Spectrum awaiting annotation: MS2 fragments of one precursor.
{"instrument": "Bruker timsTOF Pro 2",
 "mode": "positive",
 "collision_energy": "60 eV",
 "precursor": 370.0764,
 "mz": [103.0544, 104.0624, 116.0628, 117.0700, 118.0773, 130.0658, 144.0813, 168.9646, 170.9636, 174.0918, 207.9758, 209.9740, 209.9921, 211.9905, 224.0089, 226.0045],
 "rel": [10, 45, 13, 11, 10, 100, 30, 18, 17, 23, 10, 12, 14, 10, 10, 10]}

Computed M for [M+H]+: 370.0764 - 1.0073 = 369.0691
The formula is C15H20BrN3O3 (+0.9 ppm, RDBE 7).
Taking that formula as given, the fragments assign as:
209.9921 C9H9BrN+, loss of C6H12N2O3
174.0918 C11H12NO+, loss of C4H9BrN2O2
168.9646 C7H6Br+, loss of C8H15N3O3
144.0813 C10H10N+, loss of C5H11BrN2O3
130.0658 C9H8N+, loss of C6H13BrN2O3
116.0628 C9H8+, loss of C6H13BrN3O3
104.0624 C8H8+, loss of C7H13BrN3O3
Fragment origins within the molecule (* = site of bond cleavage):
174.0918 *CN1CCOC(c2cccc(*)c2)C1
168.9646 *C(*)c1cccc(Br)c1
Solution: 1-{3-[2-(3-bromophenyl)morpholin-4-yl]propanoyl}-3-methylurea (C15H20BrN3O3), SMILES C1C(c2cccc(Br)c2)OCCN1CCC(=O)NC(=O)NC.
